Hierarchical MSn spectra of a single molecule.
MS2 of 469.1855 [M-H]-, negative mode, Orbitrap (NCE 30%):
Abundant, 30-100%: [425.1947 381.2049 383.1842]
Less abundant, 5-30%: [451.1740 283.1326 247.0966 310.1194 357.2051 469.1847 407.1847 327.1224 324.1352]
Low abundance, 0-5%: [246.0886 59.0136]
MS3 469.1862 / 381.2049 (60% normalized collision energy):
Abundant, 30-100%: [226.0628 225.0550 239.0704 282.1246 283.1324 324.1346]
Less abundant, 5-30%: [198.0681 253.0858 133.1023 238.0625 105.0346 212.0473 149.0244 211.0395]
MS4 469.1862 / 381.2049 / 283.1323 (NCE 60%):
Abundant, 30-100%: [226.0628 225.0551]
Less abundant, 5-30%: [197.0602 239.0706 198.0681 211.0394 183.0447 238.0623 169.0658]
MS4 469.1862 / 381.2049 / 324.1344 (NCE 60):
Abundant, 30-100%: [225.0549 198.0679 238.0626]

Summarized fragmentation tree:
C26H29O8-, minus C2O4 gives C24H29O4-, minus C6H10O gives C18H19O3-
C26H29O8-, minus C2O4 gives C24H29O4-, minus C4H9 gives C20H20O4-
{"formula": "C26H30O8", "np_class": "Polyketides; Aromatic polyketides; Depsidones", "smiles": "c1(O)cc2c(c(CCCCC)c1C(=O)O)Oc1cc(O)cc(CC(=O)CCCCC)c1C(=O)O2", "name": "Physodic acid", "main_genus": "Hypogymnia"}
